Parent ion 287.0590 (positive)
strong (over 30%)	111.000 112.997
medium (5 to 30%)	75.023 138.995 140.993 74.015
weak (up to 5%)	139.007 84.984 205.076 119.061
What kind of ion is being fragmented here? [M+H]+
Exact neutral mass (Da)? 286.0509
Which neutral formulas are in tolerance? C7H9F3N4O5 (-2.7 ppm), C15H11ClN2O2 (+2.9 ppm), C13H7FN4O3 (+5.3 ppm); 49 CHNOPSFCl formulas within 10 ppm
Identify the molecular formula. C15H11ClN2O2
Give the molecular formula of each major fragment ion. 138.995 C7H4ClO+, 111.000 C6H4Cl+, 75.023 C6H3+, 74.015 C6H2+
Output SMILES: O=C1CN(C(=O)c2ccc(Cl)cc2)c2ccccc2N1
Instrument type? Bruker timsTOF Pro 2
Collision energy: 60 eV
CCS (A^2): 163.1
